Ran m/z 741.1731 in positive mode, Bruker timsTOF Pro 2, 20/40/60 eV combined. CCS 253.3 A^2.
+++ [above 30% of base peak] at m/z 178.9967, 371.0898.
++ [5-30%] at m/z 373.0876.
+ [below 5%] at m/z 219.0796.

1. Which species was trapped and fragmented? [2M+H]+
2. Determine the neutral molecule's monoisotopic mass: 370.0821
3. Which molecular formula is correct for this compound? C16H19FN2O3S2
4. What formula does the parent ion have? C32H39F2N4O6S4+
5. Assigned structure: CS(=O)(=O)NCC1CCCN(C(=O)c2cc3cc(F)ccc3s2)C1
6. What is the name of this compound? N-{[1-(5-fluoro-1-benzothiophene-2-carbonyl)piperidin-3-yl]methyl}methanesulfonamide
